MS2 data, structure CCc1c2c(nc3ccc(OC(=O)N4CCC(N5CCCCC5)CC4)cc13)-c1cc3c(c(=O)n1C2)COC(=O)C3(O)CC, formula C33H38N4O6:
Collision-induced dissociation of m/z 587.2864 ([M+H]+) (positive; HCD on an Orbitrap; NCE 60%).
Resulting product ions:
167.118 100 C9H15N2O+
124.112 93 C8H14N+
84.080 57 C5H10N+
67.054 46 C5H7+
86.096 27 C5H12N+
110.060 25 C6H8NO+
331.144 21 C21H19N2O2+
316.121 16 C20H16N2O2+
98.096 13
275.118 13 C18H15N2O+
